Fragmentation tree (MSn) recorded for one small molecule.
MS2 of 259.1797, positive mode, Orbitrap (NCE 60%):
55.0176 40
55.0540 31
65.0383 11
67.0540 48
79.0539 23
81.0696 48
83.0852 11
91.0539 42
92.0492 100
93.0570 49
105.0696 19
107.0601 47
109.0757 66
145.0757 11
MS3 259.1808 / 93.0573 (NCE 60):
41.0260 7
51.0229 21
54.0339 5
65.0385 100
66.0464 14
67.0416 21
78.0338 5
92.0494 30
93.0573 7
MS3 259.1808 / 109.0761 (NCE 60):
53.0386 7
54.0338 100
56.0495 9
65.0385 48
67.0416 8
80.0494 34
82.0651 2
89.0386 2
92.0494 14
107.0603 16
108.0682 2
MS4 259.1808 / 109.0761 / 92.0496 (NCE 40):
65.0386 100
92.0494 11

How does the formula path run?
C16H23N2O+, minus C10H16NO gives C6H7N+
C16H23N2O+, minus C10H14O gives C6H9N2+, minus H3N gives C6H6N+
Adduct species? [M+H]+
Formula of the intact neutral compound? C16H22N2O
Structural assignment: c1ccc(CNC(=O)C2CC2C2CCCCC2)cn1
